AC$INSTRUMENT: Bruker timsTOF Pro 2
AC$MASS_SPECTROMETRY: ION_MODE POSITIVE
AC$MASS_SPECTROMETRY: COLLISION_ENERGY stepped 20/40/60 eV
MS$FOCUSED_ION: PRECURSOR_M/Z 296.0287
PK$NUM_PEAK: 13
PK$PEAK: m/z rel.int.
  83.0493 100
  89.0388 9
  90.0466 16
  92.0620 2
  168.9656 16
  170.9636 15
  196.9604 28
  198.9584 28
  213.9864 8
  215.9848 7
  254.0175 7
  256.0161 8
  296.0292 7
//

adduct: [M+H-NH3]+
formula: C13H17BrN2O2
precursor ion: C13H15BrNO2+
fragments: 196.9604 C8H6BrO+; 168.9656 C7H6Br+; 83.0493 C5H7O+
smiles: Cc1cc(Br)cc(C(=O)NC(C)(C)CC(N)=O)c1
